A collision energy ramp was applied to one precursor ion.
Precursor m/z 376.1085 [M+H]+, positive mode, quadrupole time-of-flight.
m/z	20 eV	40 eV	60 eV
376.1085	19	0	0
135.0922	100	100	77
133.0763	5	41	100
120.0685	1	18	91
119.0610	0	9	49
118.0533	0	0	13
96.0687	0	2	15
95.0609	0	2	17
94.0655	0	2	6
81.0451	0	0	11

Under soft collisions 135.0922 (C8H11N2+) leads; under hard collisions 133.0763 (C8H9N2+) leads.
fragments: 135.0922 C8H11N2+, 133.0763 C8H9N2+, 120.0685 C7H8N2+, 119.0610 C7H7N2+, 118.0533 C7H6N2+, 96.0687 C5H8N2+, 95.0609 C5H7N2+, 81.0451 C4H5N2+
formula: C16H17N5O4S
smiles: Cn1ccnc1C(NS(=O)(=O)c1ccc2[nH]c(=O)[nH]c(=O)c2c1)C1CC1
